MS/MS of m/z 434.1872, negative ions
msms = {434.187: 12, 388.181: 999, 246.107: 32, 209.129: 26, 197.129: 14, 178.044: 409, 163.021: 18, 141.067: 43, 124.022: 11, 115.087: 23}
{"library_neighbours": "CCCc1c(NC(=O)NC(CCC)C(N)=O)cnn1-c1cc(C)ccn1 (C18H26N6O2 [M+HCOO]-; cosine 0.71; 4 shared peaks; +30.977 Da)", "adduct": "[M+HCOO]-", "neutral_mass": "389.1885", "candidate_formulas": "C14H30F2N3O5P (-0.3 ppm), C19H27N5O2S (+1.2 ppm), C16H34ClFNO4P (-2.1 ppm), C14H22F3N9O (-2.4 ppm), C15H33ClFN3O3S (-6.5 ppm); 77 CHNOPSFCl formulas within 10 ppm", "formula": "C19H27N5O2S", "groups": "amide; piperidine; thiophene; pyrimidine", "smiles": "CCCNC(=O)CNC(=O)C1CCN(c2ncnc3sc(C)c(C)c23)CC1", "name": "2-[(1-{5,6-dimethylthieno[2,3-d]pyrimidin-4-yl}piperidin-4-yl)formamido]-N-propylacetamide", "instrument": "Bruker timsTOF Pro 2", "collision_energy": "stepped 20/40/60 eV", "ccs": "211.1"}
